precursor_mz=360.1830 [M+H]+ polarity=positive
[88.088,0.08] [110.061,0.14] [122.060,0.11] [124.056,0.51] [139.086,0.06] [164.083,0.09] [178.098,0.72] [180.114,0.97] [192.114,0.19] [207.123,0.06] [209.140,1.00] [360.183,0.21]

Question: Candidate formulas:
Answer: C18H22FN5O2 (-0.1 ppm), C10H26FN7O4S (+1.7 ppm), C20H26ClN3O (-2.0 ppm), C13H23ClFN9 (+2.3 ppm), C10H27ClFN9S (-7.1 ppm); 50 CHNOPSFCl formulas within 10 ppm
Question: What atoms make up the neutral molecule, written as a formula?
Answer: C18H22FN5O2
Question: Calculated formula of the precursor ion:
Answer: C18H23FN5O2+
Question: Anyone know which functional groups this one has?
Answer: amide; pyridine; pyrrolidine; pyrimidine; aryl fluoride
Question: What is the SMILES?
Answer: CN(C)c1nc(O)cc(C2CCN(C(=O)CCc3cncc(F)c3)C2)n1
Question: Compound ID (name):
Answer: 1-{3-[2-(dimethylamino)-6-hydroxypyrimidin-4-yl]pyrrolidin-1-yl}-3-(5-fluoropyridin-3-yl)propan-1-one
Question: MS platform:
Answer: Bruker timsTOF Pro 2
Question: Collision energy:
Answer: 40 eV
Question: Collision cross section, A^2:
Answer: 180.3
